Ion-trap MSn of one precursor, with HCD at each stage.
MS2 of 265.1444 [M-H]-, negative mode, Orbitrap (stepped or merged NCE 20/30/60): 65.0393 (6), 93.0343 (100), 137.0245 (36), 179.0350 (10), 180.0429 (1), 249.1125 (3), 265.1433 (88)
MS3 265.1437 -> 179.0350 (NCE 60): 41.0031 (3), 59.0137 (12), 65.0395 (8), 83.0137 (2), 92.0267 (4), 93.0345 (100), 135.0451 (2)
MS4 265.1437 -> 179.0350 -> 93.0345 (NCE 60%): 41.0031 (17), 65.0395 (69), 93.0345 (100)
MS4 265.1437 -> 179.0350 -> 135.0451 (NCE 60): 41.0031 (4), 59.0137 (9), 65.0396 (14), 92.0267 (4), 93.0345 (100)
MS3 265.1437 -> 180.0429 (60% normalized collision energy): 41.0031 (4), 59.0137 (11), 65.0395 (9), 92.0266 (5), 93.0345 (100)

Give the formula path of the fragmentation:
C15H21O4- -(C6H14)-> C9H7O4- -(C3H2O3)-> C6H5O-
C15H21O4- -(C6H14)-> C9H7O4- -(CO2)-> C8H7O2-
C15H21O4- -(C6H13)-> C9H8O4-
Formula	C15H22O4
Class	Prenol lipids / Sesquiterpenoids
Smiles	OC(C)(CCCC(C)C)c1ccc(C(=O)O)cc1O
Name	S-Sydonic acid
